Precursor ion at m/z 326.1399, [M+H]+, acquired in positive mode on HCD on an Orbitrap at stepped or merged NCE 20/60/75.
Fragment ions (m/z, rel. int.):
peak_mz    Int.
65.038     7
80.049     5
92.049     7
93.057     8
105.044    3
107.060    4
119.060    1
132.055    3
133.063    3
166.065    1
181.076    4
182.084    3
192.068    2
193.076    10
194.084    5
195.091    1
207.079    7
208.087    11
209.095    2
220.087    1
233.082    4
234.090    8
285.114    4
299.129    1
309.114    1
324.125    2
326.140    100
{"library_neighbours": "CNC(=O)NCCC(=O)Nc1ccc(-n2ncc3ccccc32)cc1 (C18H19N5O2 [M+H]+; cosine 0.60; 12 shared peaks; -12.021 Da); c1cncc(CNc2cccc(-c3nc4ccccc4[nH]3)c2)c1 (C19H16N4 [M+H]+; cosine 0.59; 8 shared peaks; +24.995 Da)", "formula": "C20H15N5", "fragments": "208.087 C13H10N3+; 193.076 C13H9N2+; 93.057 C6H7N+", "smiles": "c1cc(Nc2nc3ccccc3[nH]2)cc(-c2nc3ccccc3[nH]2)c1"}
